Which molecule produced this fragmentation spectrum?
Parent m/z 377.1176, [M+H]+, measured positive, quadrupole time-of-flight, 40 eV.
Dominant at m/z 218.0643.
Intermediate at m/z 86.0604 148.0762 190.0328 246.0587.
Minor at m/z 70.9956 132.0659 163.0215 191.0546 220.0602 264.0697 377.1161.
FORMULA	C18H20N2O5S
SMILES	CCOc1ccc(-c2nc(CC(=O)N3CCOC(C(=O)O)C3)cs2)cc1
